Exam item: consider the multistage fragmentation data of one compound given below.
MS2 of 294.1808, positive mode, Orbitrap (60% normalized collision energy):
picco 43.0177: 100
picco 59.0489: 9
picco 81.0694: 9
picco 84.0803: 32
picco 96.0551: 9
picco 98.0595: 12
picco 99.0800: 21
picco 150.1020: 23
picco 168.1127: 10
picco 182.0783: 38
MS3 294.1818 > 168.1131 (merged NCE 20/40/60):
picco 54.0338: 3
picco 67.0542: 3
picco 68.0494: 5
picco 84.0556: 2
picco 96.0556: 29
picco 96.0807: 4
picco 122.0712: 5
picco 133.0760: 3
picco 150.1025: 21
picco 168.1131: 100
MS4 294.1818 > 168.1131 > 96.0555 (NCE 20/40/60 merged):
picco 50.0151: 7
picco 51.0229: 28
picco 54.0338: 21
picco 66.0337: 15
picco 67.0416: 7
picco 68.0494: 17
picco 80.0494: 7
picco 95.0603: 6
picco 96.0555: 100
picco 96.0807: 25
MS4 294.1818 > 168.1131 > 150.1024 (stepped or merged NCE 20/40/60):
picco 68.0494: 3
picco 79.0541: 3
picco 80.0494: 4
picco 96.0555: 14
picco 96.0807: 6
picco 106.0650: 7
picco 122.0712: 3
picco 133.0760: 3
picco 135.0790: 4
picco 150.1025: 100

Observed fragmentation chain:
C15H24N3O3+ -(C7H10O2)-> C8H14N3O+ -(C4H8O)-> C4H6N3+
C15H24N3O3+ -(C7H10O2)-> C8H14N3O+ -(H2O)-> C8H12N3+
Question: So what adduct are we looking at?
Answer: [M+H]+
Question: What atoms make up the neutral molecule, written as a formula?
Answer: C15H23N3O3
Question: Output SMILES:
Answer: CC1CC(C)C(C(=O)Nc2cc(C3CCCOC3)[nH]n2)O1
